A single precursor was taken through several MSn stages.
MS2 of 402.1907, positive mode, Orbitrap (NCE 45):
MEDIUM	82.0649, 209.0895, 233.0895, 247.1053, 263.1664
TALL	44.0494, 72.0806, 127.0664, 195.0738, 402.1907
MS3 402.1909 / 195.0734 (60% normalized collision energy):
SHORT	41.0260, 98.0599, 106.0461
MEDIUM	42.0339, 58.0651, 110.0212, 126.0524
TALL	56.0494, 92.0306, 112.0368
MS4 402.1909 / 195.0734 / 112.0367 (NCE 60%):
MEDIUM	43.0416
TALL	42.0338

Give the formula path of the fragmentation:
C18H24F4N5O+, minus C8H15F2N3O gives C10H9F2N2+
adduct	[M+H]+
formula	C18H23F4N5O
smiles	CCc1ncnc(N2CC3CN(C4CCN(CC(F)(F)F)C4=O)CC3C2)c1F
